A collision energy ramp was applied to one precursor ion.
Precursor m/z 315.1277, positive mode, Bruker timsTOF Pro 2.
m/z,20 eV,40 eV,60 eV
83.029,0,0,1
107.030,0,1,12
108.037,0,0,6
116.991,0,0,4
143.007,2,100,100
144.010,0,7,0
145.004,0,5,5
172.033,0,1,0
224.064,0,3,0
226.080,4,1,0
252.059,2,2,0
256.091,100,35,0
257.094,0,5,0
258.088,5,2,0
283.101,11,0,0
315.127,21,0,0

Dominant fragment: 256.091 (C13H16ClFNO+) at low energy, 143.007 (C7H5ClF+) at high energy.
Ion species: [M+H]+. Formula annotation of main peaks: 283.101 C14H17ClFN2O+, 256.091 C13H16ClFNO+, 143.007 C7H5ClF+, 107.030 C7H4F+. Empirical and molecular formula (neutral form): C15H20ClFN2O2. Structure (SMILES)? CNC(=O)C1(COC)CCCN1Cc1cccc(Cl)c1F.
